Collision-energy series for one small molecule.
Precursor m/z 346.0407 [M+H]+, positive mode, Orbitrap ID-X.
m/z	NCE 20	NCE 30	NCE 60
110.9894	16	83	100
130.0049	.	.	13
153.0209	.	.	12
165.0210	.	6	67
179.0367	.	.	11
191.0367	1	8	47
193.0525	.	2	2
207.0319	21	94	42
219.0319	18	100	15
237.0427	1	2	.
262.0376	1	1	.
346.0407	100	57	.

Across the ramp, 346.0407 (C16H13ClN3O2S+) is the base peak at the low end and 110.9894 (C5H3OS+) at the high end.
Main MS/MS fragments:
219.0319 C11H8ClN2O+, 207.0319 C10H8ClN2O+, 191.0367 C10H8ClN2+, 179.0367 C9H8ClN2+, 165.0210 C8H6ClN2+, 153.0209 C7H6ClN2+, 110.9894 C5H3OS+
Determine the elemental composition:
C16H12ClN3O2S
Connectivity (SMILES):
O=C(c1ccsc1)N1CCc2nc3ccc(Cl)cn3c(=O)c2C1
